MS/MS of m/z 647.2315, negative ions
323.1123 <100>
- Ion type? [2M-H]-
- Which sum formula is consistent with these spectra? C15H15F3N4O
- Can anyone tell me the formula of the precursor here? C30H29F6N8O2-
- Instrument: Bruker timsTOF Pro 2
- CE: 20 eV
- CCS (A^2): 233.9
